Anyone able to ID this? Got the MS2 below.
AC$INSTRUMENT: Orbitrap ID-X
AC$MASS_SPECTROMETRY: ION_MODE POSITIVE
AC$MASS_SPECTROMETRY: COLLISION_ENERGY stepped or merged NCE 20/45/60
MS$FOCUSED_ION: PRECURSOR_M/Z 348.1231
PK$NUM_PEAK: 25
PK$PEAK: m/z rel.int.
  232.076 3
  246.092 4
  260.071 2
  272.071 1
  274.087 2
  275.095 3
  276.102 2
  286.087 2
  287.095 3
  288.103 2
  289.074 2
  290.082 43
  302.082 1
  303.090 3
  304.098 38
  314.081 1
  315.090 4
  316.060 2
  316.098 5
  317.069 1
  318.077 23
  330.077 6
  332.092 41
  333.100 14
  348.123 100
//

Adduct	[M]+
Formula	C21H18NO4+
Smiles	COc1ccc2c(c[n+](C)c3c4cc5c(cc4ccc23)OCO5)c1OC
Name	chelerythrine
Main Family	Papaveraceae
